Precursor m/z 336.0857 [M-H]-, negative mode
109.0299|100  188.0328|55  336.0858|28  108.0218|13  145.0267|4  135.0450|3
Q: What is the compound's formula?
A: C17H14F3NO3
Q: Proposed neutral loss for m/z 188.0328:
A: C9H8O2
Q: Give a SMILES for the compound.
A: O=C(NCC1COc2ccccc2O1)c1ccc(C(F)(F)F)cc1
Q: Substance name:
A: N-[(2,3-dihydro-1,4-benzodioxin-2-yl)methyl]-4-(trifluoromethyl)benzamide
Q: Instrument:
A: Bruker timsTOF Pro 2
Q: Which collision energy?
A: 20/40/60 eV combined
Q: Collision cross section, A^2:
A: 177.5
